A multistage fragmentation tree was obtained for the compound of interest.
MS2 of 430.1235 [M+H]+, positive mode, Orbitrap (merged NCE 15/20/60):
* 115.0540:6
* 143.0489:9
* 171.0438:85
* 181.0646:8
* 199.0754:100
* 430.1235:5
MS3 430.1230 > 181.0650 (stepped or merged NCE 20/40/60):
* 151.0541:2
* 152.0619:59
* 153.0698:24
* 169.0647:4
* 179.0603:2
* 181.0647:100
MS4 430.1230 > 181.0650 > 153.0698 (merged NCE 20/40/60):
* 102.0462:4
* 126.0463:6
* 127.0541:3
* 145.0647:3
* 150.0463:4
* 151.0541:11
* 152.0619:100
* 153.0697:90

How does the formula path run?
C21H21FN3O4S+ -(C8H12FN3O3S)-> C13H9O+ -(CO)-> C12H9+
Q: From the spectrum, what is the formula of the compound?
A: C21H20FN3O4S
Q: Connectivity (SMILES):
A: CCOc1ccc2ccccc2c1C(=O)Nc1cc2c(cc1F)N(C)S(=O)(=O)N2C
